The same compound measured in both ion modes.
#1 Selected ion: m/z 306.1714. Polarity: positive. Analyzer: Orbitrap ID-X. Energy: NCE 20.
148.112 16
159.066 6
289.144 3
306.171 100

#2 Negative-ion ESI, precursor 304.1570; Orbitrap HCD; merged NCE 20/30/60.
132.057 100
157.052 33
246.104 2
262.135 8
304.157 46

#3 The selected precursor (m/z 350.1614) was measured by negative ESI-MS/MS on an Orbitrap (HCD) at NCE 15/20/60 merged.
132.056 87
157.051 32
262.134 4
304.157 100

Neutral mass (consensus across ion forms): 305.1641 from 306.1714 as [M+H]+; 305.1643 from 304.1570 as [M-H]-; 305.1632 from 350.1614 as [M+HCOO]-
formula: C18H19N5
fragments: from the [M+H]+ precursor, 289.144 C18H17N4+, 159.066 C8H7N4+
smiles: CC(C)c1ccc(C2N=C(N)Nc3nc4ccccc4n32)cc1
